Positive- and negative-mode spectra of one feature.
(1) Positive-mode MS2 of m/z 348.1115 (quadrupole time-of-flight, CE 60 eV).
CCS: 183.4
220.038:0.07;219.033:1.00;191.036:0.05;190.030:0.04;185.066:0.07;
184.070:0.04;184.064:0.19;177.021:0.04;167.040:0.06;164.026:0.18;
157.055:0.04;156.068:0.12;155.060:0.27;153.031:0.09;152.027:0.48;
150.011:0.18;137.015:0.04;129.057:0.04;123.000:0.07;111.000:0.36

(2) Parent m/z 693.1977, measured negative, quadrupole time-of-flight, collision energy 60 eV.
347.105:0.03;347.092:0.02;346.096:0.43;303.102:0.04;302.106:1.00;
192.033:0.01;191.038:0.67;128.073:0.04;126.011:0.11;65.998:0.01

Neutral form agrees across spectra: 347.1042 from 348.1115 as [M+H]+, 347.1025 from 693.1977 as [2M-H]-.
Question: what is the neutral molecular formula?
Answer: C17H18ClN3O3
Question: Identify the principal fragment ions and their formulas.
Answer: from the [2M-H]- precursor, 346.096 C17H17ClN3O3-; 302.106 C16H17ClN3O-; 191.038 C10H8ClN2-; 128.073 C6H10NO2-
Question: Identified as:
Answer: 1-[1-(3-chlorophenyl)-5-methyl-1H-pyrazole-4-carbonyl]piperidine-3-carboxylic acid
Question: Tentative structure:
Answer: Cc1c(C(=O)N2CCCC(C(=O)O)C2)cnn1-c1cccc(Cl)c1
